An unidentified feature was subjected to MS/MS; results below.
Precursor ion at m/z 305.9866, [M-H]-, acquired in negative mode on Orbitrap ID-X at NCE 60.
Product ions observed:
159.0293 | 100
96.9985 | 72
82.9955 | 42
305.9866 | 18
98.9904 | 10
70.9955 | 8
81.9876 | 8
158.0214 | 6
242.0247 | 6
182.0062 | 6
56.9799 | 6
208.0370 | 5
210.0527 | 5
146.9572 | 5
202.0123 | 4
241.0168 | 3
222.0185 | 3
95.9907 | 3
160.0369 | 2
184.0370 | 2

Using [M-H]-, the arithmetic 305.9866 + 1.0073 gives 306.9939 Da for M.
35 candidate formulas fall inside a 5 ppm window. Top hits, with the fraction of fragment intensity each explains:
C8H6F5NO4S +0.3 ppm, 91%
C8H9N3O6S2 +2.0 ppm, 90%
C9H5N7O2S2 -2.4 ppm, 96%
C11H8F3NO2S2 -3.2 ppm, 98%
C7H14ClNO6S2 -4.0 ppm, 96%
Assigned: C11H8F3NO2S2; ppm error -3.2; rings + double bonds 7.
Fragment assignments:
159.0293 C7H4F3N-, loss of C4H3O2S2
158.0214 C7H3F3N-, loss of C4H4O2S2
146.9572 C4H3O2S2-, loss of C7H4F3N
The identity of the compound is O=S(=O)(Nc1cccc(C(F)(F)F)c1)c1cccs1, formula C11H8F3NO2S2.
Some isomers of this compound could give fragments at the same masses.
